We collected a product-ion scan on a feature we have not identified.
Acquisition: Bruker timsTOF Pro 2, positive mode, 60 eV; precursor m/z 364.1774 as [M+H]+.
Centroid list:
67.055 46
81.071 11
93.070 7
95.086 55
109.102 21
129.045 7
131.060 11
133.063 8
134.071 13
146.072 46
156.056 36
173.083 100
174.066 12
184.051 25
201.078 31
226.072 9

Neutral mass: 363.1695. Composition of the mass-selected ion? C20H22N5O2+. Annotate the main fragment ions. 109.102 C8H13+; 95.086 C7H11+; 67.055 C5H7+. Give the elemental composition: C20H21N5O2. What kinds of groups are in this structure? amide; benzene ring; pyrazole; pyrimidine. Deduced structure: O=C(CC1CC2CCC1C2)Nc1ccc(-n2ncc3c(=O)[nH]cnc32)cc1.
